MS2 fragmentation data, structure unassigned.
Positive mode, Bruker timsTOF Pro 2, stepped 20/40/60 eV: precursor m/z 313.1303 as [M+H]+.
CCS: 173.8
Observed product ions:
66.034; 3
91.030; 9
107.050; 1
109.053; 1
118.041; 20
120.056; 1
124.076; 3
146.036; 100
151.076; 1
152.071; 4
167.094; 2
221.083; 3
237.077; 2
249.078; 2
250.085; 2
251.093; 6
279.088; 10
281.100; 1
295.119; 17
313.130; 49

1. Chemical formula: C16H16N4O3
2. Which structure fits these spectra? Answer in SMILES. COc1cc(C)c(NC(=O)c2cn3cccnc3n2)cc1OC
